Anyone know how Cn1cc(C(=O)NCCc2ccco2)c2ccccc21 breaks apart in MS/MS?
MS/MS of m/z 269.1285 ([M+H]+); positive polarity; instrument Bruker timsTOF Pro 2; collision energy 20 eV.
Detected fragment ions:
INTENSE (30-100%): 95.049 [C6H7O+] 158.061 [C10H8NO+] 175.087 [C10H11N2O+] | MODERATE (5-30%): 132.081 [C9H10N+] 269.129 [C16H17N2O2+]
